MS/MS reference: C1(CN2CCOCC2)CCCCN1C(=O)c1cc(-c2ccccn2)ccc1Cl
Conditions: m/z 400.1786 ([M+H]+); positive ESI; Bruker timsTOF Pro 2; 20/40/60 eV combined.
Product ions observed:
BIG PEAKS, > 30 %:
313.1115 [C18H18ClN2O+], 188.0270 [C11H7ClN+], 400.1798 [C22H27ClN3O2+]
MID-SIZE PEAKS, 5–30 %:
216.0220 [C12H7ClNO+]
Collision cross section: 195.1
